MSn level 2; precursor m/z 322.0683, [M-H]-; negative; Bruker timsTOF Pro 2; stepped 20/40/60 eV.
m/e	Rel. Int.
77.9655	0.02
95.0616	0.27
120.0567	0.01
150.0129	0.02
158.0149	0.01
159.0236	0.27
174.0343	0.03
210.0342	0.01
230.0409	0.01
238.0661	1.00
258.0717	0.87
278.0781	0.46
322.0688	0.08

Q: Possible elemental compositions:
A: C11H15F2N3O4S (+1.4 ppm), C14H17N3O2S2 (-2.0 ppm), C14H12ClF2N5 (+2.0 ppm), C14H14F5NS (-3.5 ppm); 76 CHNOPSFCl formulas within 10 ppm
Q: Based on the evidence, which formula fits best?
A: C11H15F2N3O4S
Q: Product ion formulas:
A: 278.0781 C10H14F2N3O2S-; 258.0717 C10H13FN3O2S-; 238.0661 C10H12N3O2S-; 159.0236 C5H7N2O2S-; 95.0616 C5H7N2-
Q: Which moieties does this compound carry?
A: carboxylic acid; sulfonamide; piperidine; pyrazole
Q: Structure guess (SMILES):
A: CCn1cc(S(=O)(=O)N2CCC(F)(F)C(C(=O)O)C2)cn1
Q: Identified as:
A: 1-[(1-ethyl-1H-pyrazol-4-yl)sulfonyl]-4,4-difluoropiperidine-3-carboxylic acid
